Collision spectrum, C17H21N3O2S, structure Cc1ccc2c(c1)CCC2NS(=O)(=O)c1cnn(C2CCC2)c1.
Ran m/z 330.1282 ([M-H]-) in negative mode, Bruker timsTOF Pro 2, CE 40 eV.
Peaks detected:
mz <- c(66.035, 77.965, 93.046, 121.077, 144.082, 172.018, 185.039, 200.050, 302.097)
intensity <- c(0.10, 0.32, 1.00, 0.59, 0.09, 0.30, 0.07, 0.35, 0.04)
label <- c(NA, "NO2S-", "C5H5N2-", "C7H9N2-", "C10H10N-", "C5H6N3O2S-", "C7H9N2O2S-", "C7H10N3O2S-", "C15H16N3O2S-")
CCS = 185.9
